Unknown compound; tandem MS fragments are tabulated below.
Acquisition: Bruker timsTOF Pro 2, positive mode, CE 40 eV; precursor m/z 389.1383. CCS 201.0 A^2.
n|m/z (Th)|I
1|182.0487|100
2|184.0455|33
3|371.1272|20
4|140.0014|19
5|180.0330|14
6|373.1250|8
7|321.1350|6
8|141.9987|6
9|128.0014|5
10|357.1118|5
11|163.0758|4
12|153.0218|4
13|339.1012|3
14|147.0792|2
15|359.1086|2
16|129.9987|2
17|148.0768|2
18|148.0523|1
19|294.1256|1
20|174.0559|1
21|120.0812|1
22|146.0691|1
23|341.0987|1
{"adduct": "[M+H]+", "neutral_mass": "388.1302", "precursor_ion": "C19H22ClN4O3+", "fragments": "371.1272 C19H20ClN4O2+; 182.0487 C8H9ClN3+; 140.0014 C5H3ClN3+", "neutral_losses": "H2O (water) to 371.1272", "formula": "C19H21ClN4O3", "rdbe": "11", "groups": "ester, amide, methoxy, aniline nitrogen, benzene ring, pyrrolidine, pyrimidine", "smiles": "COC(=O)c1cc(NC(=O)c2nc(N3CCCC3)ncc2Cl)cc(C)c1C", "name": "methyl 5-[5-chloro-2-(pyrrolidin-1-yl)pyrimidine-4-amido]-2,3-dimethylbenzoate"}
